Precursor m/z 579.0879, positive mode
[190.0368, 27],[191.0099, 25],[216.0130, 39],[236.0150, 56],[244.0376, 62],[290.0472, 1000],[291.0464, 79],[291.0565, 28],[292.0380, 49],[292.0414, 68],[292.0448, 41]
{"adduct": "[2M+H]+", "formula": "C14H11NO4S", "smiles": "O=C(O)c1cnc(C=Cc2ccc3c(c2)OCCO3)s1", "instrument": "Bruker timsTOF Pro 2", "collision_energy": "20/40/60 eV combined", "ccs": "237.5"}
